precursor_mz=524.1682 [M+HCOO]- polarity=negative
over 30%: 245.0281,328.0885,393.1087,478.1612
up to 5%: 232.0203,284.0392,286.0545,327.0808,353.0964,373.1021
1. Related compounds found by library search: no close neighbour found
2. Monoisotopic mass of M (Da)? 479.1700
3. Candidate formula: C23H25ClF3N5O
4. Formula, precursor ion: C24H26ClF3N5O3-
5. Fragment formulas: 478.1612 C23H24ClF3N5O-
6. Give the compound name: NVS-PAK1-1
7. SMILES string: CC(C)NC(=O)N1CCC(N=C2Nc3cc(F)ccc3N(CC(F)F)c3ccc(Cl)cc32)C1
8. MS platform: Orbitrap ID-X
9. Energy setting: merged NCE 15/20/60
